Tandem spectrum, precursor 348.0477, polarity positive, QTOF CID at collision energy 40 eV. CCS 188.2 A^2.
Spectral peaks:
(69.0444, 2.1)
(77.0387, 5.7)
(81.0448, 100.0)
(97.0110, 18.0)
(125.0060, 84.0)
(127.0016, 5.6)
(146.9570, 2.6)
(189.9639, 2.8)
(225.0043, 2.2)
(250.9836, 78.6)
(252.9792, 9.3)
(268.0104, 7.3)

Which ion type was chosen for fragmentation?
[M+H]+
Base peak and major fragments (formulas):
268.0104 C11H10NO3S2+, 250.9836 C11H7O3S2+, 125.0060 C6H5OS+, 97.0110 C5H5S+, 81.0448 C4H5N2+, 77.0387 C6H5+
What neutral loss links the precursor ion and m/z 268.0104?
C4H4N2
Molecular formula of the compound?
C15H13N3O3S2
Assigned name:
5-(benzenesulfonyl)-N-[(1H-imidazol-2-yl)methyl]thiophene-2-carboxamide
Enter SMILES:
O=C(NCc1ncc[nH]1)c1ccc(S(=O)(=O)c2ccccc2)s1
